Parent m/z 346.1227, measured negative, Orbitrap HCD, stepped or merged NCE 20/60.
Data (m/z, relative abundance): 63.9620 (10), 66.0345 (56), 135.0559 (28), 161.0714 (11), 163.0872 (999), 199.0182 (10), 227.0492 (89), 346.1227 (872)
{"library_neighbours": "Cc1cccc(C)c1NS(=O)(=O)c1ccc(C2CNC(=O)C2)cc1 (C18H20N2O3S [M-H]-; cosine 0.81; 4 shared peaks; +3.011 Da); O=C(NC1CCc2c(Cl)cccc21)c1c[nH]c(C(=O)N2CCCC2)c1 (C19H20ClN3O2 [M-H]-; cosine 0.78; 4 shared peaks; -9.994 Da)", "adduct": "[M-H]-", "candidate_formulas": "C16H23ClFNO4 (0.0 ppm), C17H21N3O3S (-1.1 ppm), C12H22ClN7OS (+1.4 ppm), C10H24ClFN5O3P (+3.0 ppm), C11H27Cl2N5OS (-3.9 ppm); 35 CHNOPSFCl formulas within 5 ppm", "formula": "C17H21N3O3S", "fragments": "227.0492 C9H11N2O3S-; 163.0872 C9H11N2O-; 66.0345 C4H4N-", "groups": "lactam, aniline nitrogen, sulfonamide, benzene ring", "smiles": "CCc1ccccc1NS(=O)(=O)c1cc2n(c1)CCN(CC)C2=O", "name": "2-ETHYL-N-(2-ETHYLPHENYL)-1-OXO-1H,2H,3H,4H-PYRROLO[1,2-A]PYRAZINE-7-SULFONAMIDE"}
